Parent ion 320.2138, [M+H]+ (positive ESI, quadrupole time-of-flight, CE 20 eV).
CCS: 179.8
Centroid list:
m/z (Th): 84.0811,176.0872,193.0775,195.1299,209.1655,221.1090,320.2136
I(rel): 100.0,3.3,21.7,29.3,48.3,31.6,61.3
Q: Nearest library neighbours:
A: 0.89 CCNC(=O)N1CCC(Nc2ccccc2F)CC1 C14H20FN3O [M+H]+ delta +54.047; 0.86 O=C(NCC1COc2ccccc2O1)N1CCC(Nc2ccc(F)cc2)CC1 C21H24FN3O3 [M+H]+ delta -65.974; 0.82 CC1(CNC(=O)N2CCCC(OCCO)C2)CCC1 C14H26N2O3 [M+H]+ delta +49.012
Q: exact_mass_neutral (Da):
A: 319.2060
Q: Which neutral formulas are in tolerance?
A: C18H26FN3O (+1.7 ppm), C15H27F2N3O2 (-1.9 ppm), C16H31FNO2P (-3.5 ppm), C15H30FN3OS (-8.9 ppm); 13 CHNOPSFCl formulas within 10 ppm
Q: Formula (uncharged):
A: C18H26FN3O
Q: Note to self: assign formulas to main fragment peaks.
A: 221.1090 C12H14FN2O+, 209.1655 C12H21N2O+, 84.0811 C5H10N+
Q: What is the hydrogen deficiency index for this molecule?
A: 7
Q: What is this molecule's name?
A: N-(cyclopentylmethyl)-4-[(4-fluorophenyl)amino]piperidine-1-carboxamide
Q: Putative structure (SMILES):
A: O=C(NCC1CCCC1)N1CCC(Nc2ccc(F)cc2)CC1
